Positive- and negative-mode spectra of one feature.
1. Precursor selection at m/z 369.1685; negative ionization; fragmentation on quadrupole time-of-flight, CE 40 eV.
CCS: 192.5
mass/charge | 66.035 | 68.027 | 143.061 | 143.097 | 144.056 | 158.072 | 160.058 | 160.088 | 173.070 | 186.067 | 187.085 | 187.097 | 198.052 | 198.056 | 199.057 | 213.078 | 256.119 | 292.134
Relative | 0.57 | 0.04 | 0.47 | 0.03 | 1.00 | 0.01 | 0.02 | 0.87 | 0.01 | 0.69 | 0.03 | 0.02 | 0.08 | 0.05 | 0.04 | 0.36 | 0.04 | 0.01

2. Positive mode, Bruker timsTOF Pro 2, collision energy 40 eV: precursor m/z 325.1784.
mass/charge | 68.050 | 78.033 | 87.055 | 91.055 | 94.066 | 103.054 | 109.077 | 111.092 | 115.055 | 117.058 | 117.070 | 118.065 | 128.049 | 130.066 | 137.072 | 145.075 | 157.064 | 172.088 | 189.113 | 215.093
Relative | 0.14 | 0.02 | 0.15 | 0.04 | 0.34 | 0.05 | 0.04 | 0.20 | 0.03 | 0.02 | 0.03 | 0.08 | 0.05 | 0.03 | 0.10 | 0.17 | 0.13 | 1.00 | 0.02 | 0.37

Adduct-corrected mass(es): 324.1703 from 369.1685 as [M+HCOO]-, 324.1711 from 325.1784 as [M+H]+.
1. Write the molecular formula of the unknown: C17H20N6O
2. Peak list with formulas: from the [M+H]+ precursor, 215.093 C11H11N4O+; 172.088 C10H10N3+; 145.075 C9H9N2+; 111.092 C6H11N2+; 94.066 C6H8N+
3. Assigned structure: CC(NC(=O)NCCn1cccc1)c1cccc(-n2cncn2)c1
